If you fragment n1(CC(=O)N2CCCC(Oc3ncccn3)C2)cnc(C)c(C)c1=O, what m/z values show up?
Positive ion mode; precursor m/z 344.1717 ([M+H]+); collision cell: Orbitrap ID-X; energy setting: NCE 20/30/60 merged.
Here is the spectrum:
165.066 100 C8H9N2O2+
84.080 39 C5H10N+
137.071 26 C7H9N2O+
155.081 20
68.049 14 C4H6N+
180.113 10 C9H14N3O+
248.140 6 C13H18N3O2+
344.173 6 C17H22N5O3+
69.033 5 C4H5O+
107.060 4 C6H7N2+
